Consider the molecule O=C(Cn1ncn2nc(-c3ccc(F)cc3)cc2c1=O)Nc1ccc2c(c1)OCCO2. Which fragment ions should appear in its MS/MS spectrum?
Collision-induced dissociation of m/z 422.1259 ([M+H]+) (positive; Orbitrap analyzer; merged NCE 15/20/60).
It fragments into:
120.037,3; 132.037,2; 161.051,27; 189.046,17; 206.048,8; 207.056,33; 243.067,100 (C12H8FN4O+); 271.063,87 (C13H8FN4O2+)
